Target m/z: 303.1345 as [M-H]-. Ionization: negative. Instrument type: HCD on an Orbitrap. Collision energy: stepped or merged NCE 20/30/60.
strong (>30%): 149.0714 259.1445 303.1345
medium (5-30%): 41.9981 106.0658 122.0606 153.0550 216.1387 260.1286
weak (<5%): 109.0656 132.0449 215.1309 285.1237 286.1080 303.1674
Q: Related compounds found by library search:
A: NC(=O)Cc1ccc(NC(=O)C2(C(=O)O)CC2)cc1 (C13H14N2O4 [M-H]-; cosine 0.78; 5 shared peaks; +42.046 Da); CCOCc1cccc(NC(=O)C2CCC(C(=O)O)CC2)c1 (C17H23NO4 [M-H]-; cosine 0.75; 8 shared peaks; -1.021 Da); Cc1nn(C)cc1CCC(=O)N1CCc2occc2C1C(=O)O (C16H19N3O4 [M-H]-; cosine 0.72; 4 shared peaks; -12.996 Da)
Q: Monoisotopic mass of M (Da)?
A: 304.1423
Q: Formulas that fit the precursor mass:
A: C13H24ClF3O2 (+0.3 ppm), C11H21ClN6O2 (+1.1 ppm), C16H20N2O4 (-1.7 ppm), C7H19F3N8S (+4.0 ppm), C15H23F2O2P (+4.6 ppm); 16 CHNOPSFCl formulas within 5 ppm
Q: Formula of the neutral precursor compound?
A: C16H20N2O4
Q: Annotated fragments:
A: 259.1445 C15H19N2O2-, 149.0714 C8H9N2O-, 41.9981 CNO-
Q: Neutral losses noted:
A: CO2 (carbon dioxide) to 259.1445
Q: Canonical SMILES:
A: NC(=O)Cc1ccc(NC(=O)C2CCCC(C(=O)O)C2)cc1
